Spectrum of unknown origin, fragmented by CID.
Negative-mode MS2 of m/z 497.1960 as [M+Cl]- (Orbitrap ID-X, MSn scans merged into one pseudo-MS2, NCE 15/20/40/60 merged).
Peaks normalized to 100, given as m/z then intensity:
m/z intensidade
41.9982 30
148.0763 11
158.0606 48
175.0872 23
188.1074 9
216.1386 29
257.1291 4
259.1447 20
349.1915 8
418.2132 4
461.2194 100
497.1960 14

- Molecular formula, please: C26H30N4O4
- Putative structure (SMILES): Cc1cc(C)cc(C(=O)N2CCCC(C(=O)NCc3cccc(C4(C)NC(=O)NC4=O)c3)C2)c1
